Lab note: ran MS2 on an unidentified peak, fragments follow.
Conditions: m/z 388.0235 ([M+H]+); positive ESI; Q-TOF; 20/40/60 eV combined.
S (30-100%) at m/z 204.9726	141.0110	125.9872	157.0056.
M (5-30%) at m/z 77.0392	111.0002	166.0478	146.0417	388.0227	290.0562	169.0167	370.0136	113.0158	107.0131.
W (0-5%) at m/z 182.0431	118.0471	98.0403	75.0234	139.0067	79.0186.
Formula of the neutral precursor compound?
C13H13ClF3NO5S
Connectivity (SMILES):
COc1ccc(S(=O)(=O)N2CCC(C(=O)O)(C(F)(F)F)C2)cc1Cl
